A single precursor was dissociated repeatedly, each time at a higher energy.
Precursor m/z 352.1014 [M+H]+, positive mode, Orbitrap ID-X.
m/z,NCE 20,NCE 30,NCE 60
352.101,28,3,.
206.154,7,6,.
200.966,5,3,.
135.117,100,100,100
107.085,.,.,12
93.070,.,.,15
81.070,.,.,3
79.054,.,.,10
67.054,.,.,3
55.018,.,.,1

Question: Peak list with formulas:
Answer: 135.117 C10H15+; 107.085 C8H11+; 93.070 C7H9+; 79.054 C6H7+
Question: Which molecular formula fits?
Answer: C16H22BrN3O
Question: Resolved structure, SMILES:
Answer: O=C(CCn1cc(Br)cn1)NC12CC3CC(CC(C3)C1)C2
